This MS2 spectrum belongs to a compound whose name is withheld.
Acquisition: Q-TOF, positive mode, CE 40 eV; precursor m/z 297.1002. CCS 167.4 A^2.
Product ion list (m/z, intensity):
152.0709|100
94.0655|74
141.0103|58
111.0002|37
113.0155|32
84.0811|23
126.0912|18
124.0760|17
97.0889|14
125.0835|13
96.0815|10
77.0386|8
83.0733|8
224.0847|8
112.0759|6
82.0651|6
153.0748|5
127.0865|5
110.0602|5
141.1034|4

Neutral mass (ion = [M+H]+): 297.1002 - 1.0073 = 296.0929 Da.
39 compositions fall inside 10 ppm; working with C14H17ClN2O3 (+0.5 ppm; RDBE 7).
Here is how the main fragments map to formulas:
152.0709 C8H10NO2+, loss of C6H8ClNO
141.0103 C7H6ClO+, loss of C7H12N2O2
126.0912 C7H12NO+, loss of C7H6ClNO2
124.0760 C7H10NO+, loss of C7H8ClNO2
113.0155 C6H6Cl+, loss of C8H12N2O3
111.0002 C6H4Cl+, loss of C8H14N2O3
97.0889 C6H11N+, loss of C8H7ClNO3
94.0655 C6H8N+, loss of C8H10ClNO3
84.0811 C5H10N+, loss of C9H8ClNO3; tetrahydropyridinium (piperidine type)
Each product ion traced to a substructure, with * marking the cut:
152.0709 *CC(=O)N1CCCC(C(*)=O)C1
141.0103 *COc1ccc(Cl)cc1
126.0912 *CC(=O)N1CCCC(*)C1
124.0760 *CC(=O)N1CCCC(*)C1
Pretty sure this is NC(=O)C1CCCN(C(=O)COc2ccc(Cl)cc2)C1 - formula checks out as C14H17ClN2O3.
